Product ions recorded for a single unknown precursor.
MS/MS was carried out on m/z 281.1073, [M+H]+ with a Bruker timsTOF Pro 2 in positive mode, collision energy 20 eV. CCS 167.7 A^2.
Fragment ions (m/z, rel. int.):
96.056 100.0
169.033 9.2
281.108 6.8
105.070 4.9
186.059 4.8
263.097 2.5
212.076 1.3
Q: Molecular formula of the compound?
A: C12H16N4O2S
Q: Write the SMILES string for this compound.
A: Cc1ccc(S(=O)(=O)NC(C)c2nc[nH]n2)cc1C
